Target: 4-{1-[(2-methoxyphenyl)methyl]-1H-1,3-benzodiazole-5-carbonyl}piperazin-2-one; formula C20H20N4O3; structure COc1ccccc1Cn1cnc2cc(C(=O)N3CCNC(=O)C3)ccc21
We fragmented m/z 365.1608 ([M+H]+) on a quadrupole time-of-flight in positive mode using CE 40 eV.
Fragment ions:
| m/z | rel. int. |
|---|---|
| 121.0651 | 92 |
| 93.0700 | 17 |
| 91.0542 | 100 |
Collision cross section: 193.7
